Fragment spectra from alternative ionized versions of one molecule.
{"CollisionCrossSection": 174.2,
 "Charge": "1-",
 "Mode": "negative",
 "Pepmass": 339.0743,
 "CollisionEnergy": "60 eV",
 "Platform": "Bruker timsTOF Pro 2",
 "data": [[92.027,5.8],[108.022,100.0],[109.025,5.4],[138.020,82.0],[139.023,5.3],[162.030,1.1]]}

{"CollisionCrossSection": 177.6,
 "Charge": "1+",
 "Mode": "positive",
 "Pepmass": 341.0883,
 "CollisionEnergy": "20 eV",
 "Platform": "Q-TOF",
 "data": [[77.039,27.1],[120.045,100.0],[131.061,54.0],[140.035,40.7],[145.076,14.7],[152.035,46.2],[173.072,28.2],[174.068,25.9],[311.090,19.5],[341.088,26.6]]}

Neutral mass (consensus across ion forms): 340.0816 from 339.0743 as [M-H]-; 340.0810 from 341.0883 as [M+H]+
FORMULA	C16H12N4O5
FRAGMENTS	from the [M+H]+ precursor, 174.068 C9H8N3O+, 152.035 C7H6NO3+, 140.035 C6H6NO3+, 120.045 C7H6NO+, 77.039 C6H5+
SMILES	O=C(COc1ccc([N+](=O)[O-])cc1)Nc1nonc1-c1ccccc1
